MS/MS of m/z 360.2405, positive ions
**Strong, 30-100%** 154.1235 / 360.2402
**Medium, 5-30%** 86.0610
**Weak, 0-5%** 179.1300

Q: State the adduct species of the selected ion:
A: [M+H]+
Q: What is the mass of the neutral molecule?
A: 359.2321
Q: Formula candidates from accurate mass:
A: C18H34ClN3O2 (-2.0 ppm), C10H31FN9O2P (+2.7 ppm), C19H29N5O2 (+3.1 ppm), C14H29F4N5O (+6.7 ppm); 18 CHNOPSFCl formulas within 10 ppm
Q: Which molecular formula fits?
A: C19H29N5O2
Q: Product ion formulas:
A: 154.1235 C9H16NO+; 86.0610 C4H8NO+
Q: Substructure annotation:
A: amide; tertiary amine; piperazine; morpholine
Q: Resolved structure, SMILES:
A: C1CN(C2CCCC2)C(C(=O)N2CCN(c3nccnc3C)CC2)CO1
Q: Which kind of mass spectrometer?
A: Bruker timsTOF Pro 2
Q: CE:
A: 20/40/60 eV combined
Q: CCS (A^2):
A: 190.0
